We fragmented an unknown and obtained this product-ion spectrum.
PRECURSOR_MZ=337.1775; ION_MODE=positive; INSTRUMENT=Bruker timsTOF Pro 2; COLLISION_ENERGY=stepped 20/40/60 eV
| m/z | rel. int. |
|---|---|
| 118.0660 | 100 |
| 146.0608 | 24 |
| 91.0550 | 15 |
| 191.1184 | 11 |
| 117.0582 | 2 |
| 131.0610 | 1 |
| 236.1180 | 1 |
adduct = [M+H]+
formula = C18H20N6O
smiles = CN(C)C(=O)Cc1ccccc1NCc1nnnn1-c1ccccc1
